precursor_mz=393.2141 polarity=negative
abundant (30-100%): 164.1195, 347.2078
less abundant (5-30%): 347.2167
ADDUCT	[M+HCOO]-
CANDIDATE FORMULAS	C18H28N4O3 (-0.7 ppm), C13H29ClN8O (+1.8 ppm), C18H31ClF2N2 (+4.3 ppm), C16H25FN8 (-7.8 ppm), C19H26F2N4 (+9.6 ppm); 20 CHNOPSFCl formulas within 10 ppm
FORMULA	C18H28N4O3
SMILES	COC1CCCCN(CC(=O)N2CCC(c3cc(C)n[nH]3)CC2)C1=O
INSTRUMENT	Bruker timsTOF Pro 2
COLLISION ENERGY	stepped 20/40/60 eV
CCS	194.2
